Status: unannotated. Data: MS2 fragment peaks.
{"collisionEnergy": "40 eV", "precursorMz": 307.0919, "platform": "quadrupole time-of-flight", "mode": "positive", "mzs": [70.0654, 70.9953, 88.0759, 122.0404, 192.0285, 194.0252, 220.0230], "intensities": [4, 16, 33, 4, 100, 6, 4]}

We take [M+H]+, so the intact neutral weighs 307.0919 - 1.0073 = 306.0846 Da.
Candidates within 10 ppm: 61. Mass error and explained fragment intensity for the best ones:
C12H16F2N2O3S -1.1 ppm, 94%
C15H15FN2O2S +2.6 ppm, 96%
C15H10N6O2 -6.2 ppm, 88%
Coverage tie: C15H15FN2O2S and C12H16F2N2O3S. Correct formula C15H15FN2O2S, mass error +2.6 ppm, RDBE 9.
Major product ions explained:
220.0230 C11H7FNOS+, loss of morpholine (C4H9NO)
192.0285 C10H7FNS+, loss of C5H9NO2
88.0759 C4H10NO+, loss of C11H6FNOS
70.0654 C4H8N+, loss of C11H8FNO2S
Fragment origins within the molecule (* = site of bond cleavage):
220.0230 *C(=O)Cc1csc(-c2cccc(F)c2)n1
192.0285 *Cc1csc(-c2cccc(F)c2)n1
88.0759 *N1CCOCC1
The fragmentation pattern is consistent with O=C(Cc1csc(-c2cccc(F)c2)n1)N1CCOCC1, formula C15H15FN2O2S.
